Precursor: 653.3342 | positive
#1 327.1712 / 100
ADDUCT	[2M+H]+
FORMULA	C19H22N2O3
FRAGMENTS	327.1712 C19H23N2O3+
SMILES	Cn1ccc(C(=O)NCc2ccccc2OC2CCCC2)cc1=O
NAME	N-{[2-(cyclopentyloxy)phenyl]methyl}-1-methyl-2-oxo-1,2-dihydropyridine-4-carboxamide
INSTRUMENT	Bruker timsTOF Pro 2
COLLISION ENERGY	20 eV
CCS	250.1
